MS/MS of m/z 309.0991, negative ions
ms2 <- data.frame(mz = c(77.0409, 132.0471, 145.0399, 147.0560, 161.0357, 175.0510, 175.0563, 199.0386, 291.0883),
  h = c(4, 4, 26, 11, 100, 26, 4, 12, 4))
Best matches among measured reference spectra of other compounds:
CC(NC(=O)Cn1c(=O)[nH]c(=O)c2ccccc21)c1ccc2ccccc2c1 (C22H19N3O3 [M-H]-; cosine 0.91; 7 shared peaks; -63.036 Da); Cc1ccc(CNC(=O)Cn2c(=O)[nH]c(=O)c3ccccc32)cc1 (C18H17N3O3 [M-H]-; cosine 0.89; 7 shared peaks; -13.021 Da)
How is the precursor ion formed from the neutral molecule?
[M-H]-
Deduce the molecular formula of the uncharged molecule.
C16H14N4O3
Interpreted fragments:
291.0883 C16H11N4O2-, 175.0510 C9H7N2O2-, 161.0357 C8H5N2O2-, 147.0560 C8H7N2O-, 145.0399 C8H5N2O-, 132.0471 C8H6NO-, 77.0409 C6H5-
Neutral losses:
H2O (water) to 291.0883
Hydrogen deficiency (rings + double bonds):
12
What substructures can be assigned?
amide, benzene ring, pyridine, pyrimidine
Which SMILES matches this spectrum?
O=C(Cn1c(=O)[nH]c(=O)c2ccccc21)NCc1ccccn1
Instrument:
Bruker timsTOF Pro 2
Which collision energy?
40 eV
Collision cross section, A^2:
170.9
